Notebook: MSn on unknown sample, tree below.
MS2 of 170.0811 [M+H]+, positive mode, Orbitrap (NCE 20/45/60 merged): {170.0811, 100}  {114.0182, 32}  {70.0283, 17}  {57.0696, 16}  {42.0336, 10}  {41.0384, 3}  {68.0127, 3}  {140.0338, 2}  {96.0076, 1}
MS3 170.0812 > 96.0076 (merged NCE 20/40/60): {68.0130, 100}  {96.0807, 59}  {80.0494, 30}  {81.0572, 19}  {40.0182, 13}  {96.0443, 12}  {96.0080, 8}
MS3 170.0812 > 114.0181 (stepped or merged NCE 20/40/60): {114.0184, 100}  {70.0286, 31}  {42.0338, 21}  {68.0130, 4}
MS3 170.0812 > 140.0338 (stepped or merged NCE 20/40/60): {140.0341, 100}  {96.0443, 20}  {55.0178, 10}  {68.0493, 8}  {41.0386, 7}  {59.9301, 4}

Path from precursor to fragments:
C8H12NO3+ -(C4H10O)-> C4H2NO2+
C8H12NO3+ -(C4H8)-> C4H4NO3+
C8H12NO3+ -(C2H6)-> C6H6NO3+
Question: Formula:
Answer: C8H11NO3
Question: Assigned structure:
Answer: C(C)(C)(C)c1ncc(C(=O)O)o1
